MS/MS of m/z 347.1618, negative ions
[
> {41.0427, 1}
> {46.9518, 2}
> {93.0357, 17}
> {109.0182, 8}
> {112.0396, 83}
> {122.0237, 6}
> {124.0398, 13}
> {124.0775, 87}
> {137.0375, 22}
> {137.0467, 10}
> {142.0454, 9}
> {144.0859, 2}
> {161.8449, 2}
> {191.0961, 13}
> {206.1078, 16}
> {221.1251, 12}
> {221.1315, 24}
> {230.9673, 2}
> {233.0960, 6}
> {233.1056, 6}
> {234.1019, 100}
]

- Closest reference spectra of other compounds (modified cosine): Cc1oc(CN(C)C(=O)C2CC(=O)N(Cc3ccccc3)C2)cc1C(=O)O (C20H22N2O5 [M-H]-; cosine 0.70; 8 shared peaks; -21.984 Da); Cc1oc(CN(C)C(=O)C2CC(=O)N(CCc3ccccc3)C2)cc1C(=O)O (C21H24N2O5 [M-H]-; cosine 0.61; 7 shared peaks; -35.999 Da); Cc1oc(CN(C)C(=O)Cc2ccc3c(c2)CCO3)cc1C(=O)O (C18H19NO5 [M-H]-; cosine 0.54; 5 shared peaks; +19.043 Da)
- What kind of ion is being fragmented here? [M-H]-
- Possible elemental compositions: C18H24N2O5 (+1.6 ppm), C9H23F3N8OS (+6.6 ppm), C11H24F4N6S (-8.2 ppm), C23H24O3 (-10.0 ppm); 56 CHNOPSFCl formulas within 10 ppm
- Give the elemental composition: C18H24N2O5
- What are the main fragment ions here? 234.1019 C12H14N2O3-; 124.0775 C7H10NO-; 112.0396 C5H6NO2-
- Write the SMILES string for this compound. Cc1oc(CN(C)C(=O)C2CC(=O)N(C3CCCC3)C2)cc1C(=O)O
- Instrument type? Bruker timsTOF Pro 2
- Which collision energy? 60 eV
- CCS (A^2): 196.8
